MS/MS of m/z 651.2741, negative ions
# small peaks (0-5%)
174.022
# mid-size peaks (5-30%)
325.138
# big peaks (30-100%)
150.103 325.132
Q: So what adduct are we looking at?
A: [2M-H]-
Q: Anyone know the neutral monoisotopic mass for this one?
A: 326.1413
Q: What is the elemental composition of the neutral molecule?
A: C14H22N4O3S
Q: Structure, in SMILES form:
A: CC1(NC(=O)Nc2ccc(C(C)(C)C)nn2)CCS(=O)(=O)C1
Q: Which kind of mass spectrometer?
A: Bruker timsTOF Pro 2
Q: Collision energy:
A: 40 eV
Q: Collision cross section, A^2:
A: 262.8
